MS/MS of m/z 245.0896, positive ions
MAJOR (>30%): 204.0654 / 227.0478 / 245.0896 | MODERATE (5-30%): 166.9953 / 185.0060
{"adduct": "[M+Na]+", "formula": "C11H14N2O3", "fragments": "204.0654 C11H10NO3+", "smiles": "O=C(O)Cn1nc2c(cc1=O)CCCCC2", "instrument": "Orbitrap ID-X", "collision_energy": "NCE 20"}
